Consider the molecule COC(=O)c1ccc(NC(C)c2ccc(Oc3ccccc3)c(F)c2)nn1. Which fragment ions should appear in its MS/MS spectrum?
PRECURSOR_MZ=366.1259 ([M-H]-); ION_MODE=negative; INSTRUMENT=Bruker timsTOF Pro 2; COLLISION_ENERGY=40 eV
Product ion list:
274.0634:999 [C13H9FN3O3-]
187.0566:207 [C12H8FO-]
93.0346:95 [C6H5O-]
214.0423:82
167.0490:75 [C12H7O-]
136.0206:45
178.0612:36 [C8H8N3O2-]
229.0529:31
